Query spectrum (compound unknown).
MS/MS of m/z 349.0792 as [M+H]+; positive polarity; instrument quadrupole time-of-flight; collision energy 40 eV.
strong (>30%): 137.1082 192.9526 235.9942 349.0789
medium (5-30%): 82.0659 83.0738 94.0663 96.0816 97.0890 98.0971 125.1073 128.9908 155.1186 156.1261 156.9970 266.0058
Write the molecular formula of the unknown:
C14H18ClFN2O3S
Functional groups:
tertiary amine, sulfonamide, benzene ring, piperidine, morpholine, aryl fluoride, aryl chloride
Report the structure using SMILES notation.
CN1CCC2OCCN(S(=O)(=O)c3cccc(Cl)c3F)C2C1
